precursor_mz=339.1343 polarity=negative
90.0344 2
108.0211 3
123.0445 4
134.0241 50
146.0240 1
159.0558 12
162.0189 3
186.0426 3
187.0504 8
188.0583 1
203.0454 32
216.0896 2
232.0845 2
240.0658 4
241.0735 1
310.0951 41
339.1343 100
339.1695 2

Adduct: [M-H]-
Formula: C19H20N2O4
Fragments: 310.0951 C17H14N2O4-; 203.0454 C10H7N2O3-; 187.0504 C10H7N2O2-; 159.0558 C9H7N2O-; 123.0445 C7H7O2-
Smiles: CCOc1ccc(-c2n[nH]c(C)c2Oc2cccc(OC)c2)c(O)c1
Instrument: Orbitrap ID-X
Collision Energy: stepped or merged NCE 20/45/60
